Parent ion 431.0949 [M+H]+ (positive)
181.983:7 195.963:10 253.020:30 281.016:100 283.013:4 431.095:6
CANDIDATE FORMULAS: C11H12F6N10S (+1.1 ppm), C20H19ClN4O3S (+2.3 ppm), C12H24Cl2F3N4O3P (-9.1 ppm); 312 CHNOPSFCl formulas within 10 ppm
FORMULA: C20H19ClN4O3S
PRECURSOR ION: C20H20ClN4O3S+
FRAGMENTS: 253.020 C11H10ClN2OS+, 195.963 C8H3ClNOS+
NAME: 2-(1-{4-chlorothieno[2,3-c]pyridin-2-yl}-N-ethylformamido)-N-(4-acetamidophenyl)acetamide
SMILES: CCN(CC(=O)Nc1ccc(NC(C)=O)cc1)C(=O)c1cc2c(Cl)cncc2s1
INSTRUMENT: Bruker timsTOF Pro 2
COLLISION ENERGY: 20 eV
CCS: 188.5
